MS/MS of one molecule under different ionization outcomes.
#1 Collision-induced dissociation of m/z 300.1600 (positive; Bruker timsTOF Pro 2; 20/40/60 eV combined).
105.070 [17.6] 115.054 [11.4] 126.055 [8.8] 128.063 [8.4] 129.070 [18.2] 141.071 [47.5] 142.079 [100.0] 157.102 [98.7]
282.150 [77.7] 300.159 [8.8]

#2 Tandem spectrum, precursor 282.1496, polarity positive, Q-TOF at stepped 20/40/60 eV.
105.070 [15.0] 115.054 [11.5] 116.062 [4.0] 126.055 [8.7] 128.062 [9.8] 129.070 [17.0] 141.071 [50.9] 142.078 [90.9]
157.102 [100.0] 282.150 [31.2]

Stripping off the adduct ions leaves 299.1527 from 300.1600 as [M+H]+, 299.1529 from 282.1496 as [M+H-H2O]+.
Empirical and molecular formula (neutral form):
C18H21NO3
Annotate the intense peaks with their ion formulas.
from the [M+H]+ precursor, 282.150 C18H20NO2+; 157.102 C12H13+; 142.079 C11H10+; 141.071 C11H9+; 129.070 C10H9+
Proposed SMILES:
Cc1ccc(C23CC2CN(C(=O)C2CCC2C(=O)O)C3)cc1
